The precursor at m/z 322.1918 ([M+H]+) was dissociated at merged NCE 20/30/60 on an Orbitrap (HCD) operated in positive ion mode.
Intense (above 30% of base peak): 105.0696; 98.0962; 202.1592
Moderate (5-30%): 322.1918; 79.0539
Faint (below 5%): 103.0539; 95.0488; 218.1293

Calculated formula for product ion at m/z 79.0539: C6H7+. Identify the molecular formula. C20H23N3O. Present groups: tertiary amine; nitrile; benzene ring; pyridine; piperidine. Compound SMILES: CC(c1ccccc1)N1CCC(COc2cc(C#N)ccn2)CC1.
